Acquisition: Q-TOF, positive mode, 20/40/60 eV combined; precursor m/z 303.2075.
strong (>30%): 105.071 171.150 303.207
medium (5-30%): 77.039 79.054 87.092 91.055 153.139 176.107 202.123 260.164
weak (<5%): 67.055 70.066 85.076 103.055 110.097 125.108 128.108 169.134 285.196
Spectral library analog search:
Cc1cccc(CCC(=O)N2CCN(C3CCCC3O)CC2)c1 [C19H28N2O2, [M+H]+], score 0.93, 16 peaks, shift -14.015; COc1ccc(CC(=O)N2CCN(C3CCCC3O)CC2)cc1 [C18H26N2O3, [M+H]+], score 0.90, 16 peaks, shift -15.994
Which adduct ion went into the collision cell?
[M+H]+
Neutral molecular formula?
C18H26N2O2
Fragment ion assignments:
260.164 C16H22NO2+, 202.123 C13H16NO+, 171.150 C9H19N2O+, 153.139 C9H17N2+, 105.071 C8H9+, 91.055 C7H7+, 87.092 C4H11N2+, 79.054 C6H7+
Any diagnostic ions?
91.055 = benzyl/tropylium; 77.039 = phenyl
Name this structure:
1-[4-(2-hydroxycyclopentyl)piperazin-1-yl]-3-phenylpropan-1-one
SMILES:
O=C(CCc1ccccc1)N1CCN(C2CCCC2O)CC1
